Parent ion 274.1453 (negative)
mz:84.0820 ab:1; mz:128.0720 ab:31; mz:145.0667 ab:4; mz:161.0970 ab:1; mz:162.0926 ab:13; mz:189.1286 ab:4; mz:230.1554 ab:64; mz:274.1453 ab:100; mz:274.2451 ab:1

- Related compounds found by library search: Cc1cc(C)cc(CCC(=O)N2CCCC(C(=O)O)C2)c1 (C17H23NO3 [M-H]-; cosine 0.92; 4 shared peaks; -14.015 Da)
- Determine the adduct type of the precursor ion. [M-H]-
- Molecular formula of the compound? C16H21NO3
- Proposed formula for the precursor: C16H20NO3-
- Formula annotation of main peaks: 230.1554 C15H20NO-, 162.0926 C10H12NO-, 145.0667 C10H9O-, 128.0720 C6H10NO2-
- Compute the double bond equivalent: 7
- SMILES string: CC(Cc1ccccc1)C(=O)NC(C)(C(=O)O)C1CC1
- MS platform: Bruker timsTOF Pro 2
- Energy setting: 20/40/60 eV combined
- Collision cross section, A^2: 170.5
